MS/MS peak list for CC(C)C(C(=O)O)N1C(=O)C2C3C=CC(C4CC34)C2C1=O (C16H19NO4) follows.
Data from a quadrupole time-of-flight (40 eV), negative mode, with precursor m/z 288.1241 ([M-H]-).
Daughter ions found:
mz:82.0295 RelativeIntensity:4; mz:96.0092 RelativeIntensity:26; mz:109.0169 RelativeIntensity:100; mz:145.0665 RelativeIntensity:3; mz:152.0719 RelativeIntensity:5; mz:160.1119 RelativeIntensity:3; mz:188.0718 RelativeIntensity:40; mz:201.0791 RelativeIntensity:10
CCS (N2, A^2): 169.0
